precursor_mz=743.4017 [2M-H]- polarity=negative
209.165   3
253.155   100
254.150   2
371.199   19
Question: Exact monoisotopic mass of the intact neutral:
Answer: 372.2049
Question: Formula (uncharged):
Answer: C21H28N2O4
Question: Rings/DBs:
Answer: 9
Question: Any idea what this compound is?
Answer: 3-{1-[1-(2-phenylacetyl)pyrrolidine-2-carbonyl]piperidin-3-yl}propanoic acid
Question: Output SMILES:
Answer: O=C(O)CCC1CCCN(C(=O)C2CCCN2C(=O)Cc2ccccc2)C1
Question: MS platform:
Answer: Bruker timsTOF Pro 2
Question: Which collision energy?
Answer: 60 eV
Question: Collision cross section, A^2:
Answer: 264.4
